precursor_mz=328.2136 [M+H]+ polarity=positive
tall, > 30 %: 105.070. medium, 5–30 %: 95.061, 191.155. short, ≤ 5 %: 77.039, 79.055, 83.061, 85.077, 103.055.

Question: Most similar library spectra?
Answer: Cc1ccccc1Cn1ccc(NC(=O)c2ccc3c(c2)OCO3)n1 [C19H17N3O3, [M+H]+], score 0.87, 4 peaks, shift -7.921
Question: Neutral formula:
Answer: C18H25N5O
Question: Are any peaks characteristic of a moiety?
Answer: 77.039 = phenyl
Question: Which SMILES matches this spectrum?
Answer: Cc1ccccc1CN1CCN(C(=O)NCc2c[nH]nc2C)CC1
Question: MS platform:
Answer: Bruker timsTOF Pro 2
Question: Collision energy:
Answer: 40 eV
Question: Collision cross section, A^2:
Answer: 177.9
